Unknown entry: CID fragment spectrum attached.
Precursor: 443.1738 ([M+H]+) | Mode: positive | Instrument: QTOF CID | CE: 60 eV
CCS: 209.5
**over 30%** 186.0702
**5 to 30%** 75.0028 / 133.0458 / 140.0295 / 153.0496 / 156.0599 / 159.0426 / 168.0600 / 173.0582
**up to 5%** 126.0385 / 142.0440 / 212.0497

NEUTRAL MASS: 442.1650
PRECURSOR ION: C20H26F3N4O2S+
FRAGMENTS: 173.0582 C9H8F3+, 159.0426 C8H6F3+
FORMULA: C20H25F3N4O2S
RDBE: 9
SMILES: CC(C)CC(NC(=O)Nc1nnc(C2CCOCC2)s1)c1cccc(C(F)(F)F)c1
